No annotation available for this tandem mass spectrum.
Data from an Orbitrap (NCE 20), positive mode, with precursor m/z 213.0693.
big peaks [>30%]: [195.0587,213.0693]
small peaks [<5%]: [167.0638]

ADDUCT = [M+H]+
FORMULA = C9H12N2O2S
SMILES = O=C(O)C1CCCN(c2nccs2)C1
